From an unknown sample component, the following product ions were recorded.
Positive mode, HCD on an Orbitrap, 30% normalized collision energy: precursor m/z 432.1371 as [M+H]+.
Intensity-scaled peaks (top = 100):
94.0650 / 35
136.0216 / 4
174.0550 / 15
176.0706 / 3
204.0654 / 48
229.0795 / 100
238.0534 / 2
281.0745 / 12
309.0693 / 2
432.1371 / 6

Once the [M+H]+ adduct is accounted for, M = 432.1371 - 1.0073 = 431.1298 Da.
Elemental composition C24H21N3O3S (-1.3 ppm, RDBE 16), picked from 108 formulas within 5 ppm.
Here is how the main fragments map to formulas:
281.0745 C16H13N2OS+, loss of C8H9NO2
229.0795 C13H13N2S+, loss of C11H9NO3
204.0654 C11H10NO3+, loss of C13H12N2S
174.0550 C10H8NO2+, loss of C14H14N2OS
136.0216 C7H6NS+, loss of C17H16N2O3
94.0650 C6H8N+, loss of C18H14N2O3S
It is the C24H21N3O3S compound drawn as COc1ccccc1NC(=O)CC1SC(=Nc2ccccc2)N(c2ccccc2)C1=O.
